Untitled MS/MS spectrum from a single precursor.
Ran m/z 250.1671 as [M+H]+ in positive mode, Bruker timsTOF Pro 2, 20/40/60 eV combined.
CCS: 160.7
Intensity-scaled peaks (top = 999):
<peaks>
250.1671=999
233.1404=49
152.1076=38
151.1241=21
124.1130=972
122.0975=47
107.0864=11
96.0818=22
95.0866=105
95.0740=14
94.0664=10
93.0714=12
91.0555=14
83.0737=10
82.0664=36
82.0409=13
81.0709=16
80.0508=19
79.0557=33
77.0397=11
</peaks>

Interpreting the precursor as [M+H]+ gives M = 250.1671 - 1.0073, i.e. 249.1598 Da.
A 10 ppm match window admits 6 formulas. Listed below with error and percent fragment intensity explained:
C9H20FN5O2 -1.1 ppm, 87%
C10H24N3O2P -3.2 ppm, 85%
C12H19N5O +3.5 ppm, 96%
Taking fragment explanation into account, C12H19N5O ranks highest (+3.5 ppm; RDBE 6).
So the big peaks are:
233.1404 C12H17N4O+, loss of ammonia (H3N)
152.1076 C9H14NO+, loss of C3H6N4
124.1130 C8H14N+, loss of C4H6N4O
122.0975 C8H12N+, loss of C4H8N4O
95.0866 C7H11+, loss of C5H9N5O
82.0664 C5H8N+, loss of C7H12N4O
79.0557 C6H7+, loss of C6H13N5O
Compound: N(Cc1c[nH]nn1)C(=O)C12CCCCC1NCC2; Formula: C12H19N5O
